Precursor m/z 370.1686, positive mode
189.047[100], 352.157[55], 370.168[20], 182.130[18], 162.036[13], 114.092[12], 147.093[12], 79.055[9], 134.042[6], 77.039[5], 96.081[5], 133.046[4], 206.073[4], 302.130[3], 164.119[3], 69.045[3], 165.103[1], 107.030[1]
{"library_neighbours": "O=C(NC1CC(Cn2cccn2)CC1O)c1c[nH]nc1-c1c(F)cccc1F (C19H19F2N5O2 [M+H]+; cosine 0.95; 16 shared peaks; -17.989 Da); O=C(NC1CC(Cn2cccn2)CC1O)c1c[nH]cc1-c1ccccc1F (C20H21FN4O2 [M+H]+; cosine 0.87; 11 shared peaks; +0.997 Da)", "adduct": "[M+H]+", "formula": "C19H20FN5O2", "fragments": "352.157 C19H19FN5O+; 189.047 C10H6FN2O+; 114.092 C6H12NO+", "rdbe": "12", "smiles": "O=C(NC1CC(Cn2cccn2)CC1O)c1c[nH]nc1-c1ccccc1F", "instrument": "Bruker timsTOF Pro 2", "collision_energy": "stepped 20/40/60 eV", "ccs": "184.8"}
